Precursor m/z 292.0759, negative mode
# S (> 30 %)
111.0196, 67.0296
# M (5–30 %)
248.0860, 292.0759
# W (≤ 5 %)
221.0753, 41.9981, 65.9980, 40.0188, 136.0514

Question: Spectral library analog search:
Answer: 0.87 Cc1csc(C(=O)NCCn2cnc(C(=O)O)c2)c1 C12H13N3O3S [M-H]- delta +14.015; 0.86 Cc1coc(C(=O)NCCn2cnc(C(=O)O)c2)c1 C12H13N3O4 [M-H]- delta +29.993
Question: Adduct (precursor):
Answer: [M-H]-
Question: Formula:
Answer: C13H15N3O3S
Question: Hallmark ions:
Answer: 41.9981 = cyanate
Question: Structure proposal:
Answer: CCc1ccc(C(=O)NCCn2cnc(C(=O)O)c2)s1
Question: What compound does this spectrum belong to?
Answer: 1-{2-[(5-ethylthiophen-2-yl)formamido]ethyl}-1H-imidazole-4-carboxylic acid
Question: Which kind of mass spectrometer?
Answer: Orbitrap ID-X
Question: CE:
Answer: stepped or merged NCE 15/20/60
